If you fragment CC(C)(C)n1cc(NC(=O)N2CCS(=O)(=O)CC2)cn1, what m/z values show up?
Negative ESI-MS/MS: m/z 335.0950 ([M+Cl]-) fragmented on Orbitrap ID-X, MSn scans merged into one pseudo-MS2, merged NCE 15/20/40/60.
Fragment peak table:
Peak | Mass | RA
1 | 41.9983 | 41
2 | 63.9623 | 444
3 | 64.9701 | 84
4 | 70.0661 | 29
5 | 81.0331 | 116
6 | 108.0202 | 71
7 | 134.0281 | 1000
8 | 138.1037 | 53
9 | 170.0041 | 50
10 | 181.1095 | 37
11 | 207.1250 | 45
12 | 235.1564 | 31
13 | 299.1180 | 490
14 | 335.0948 | 328
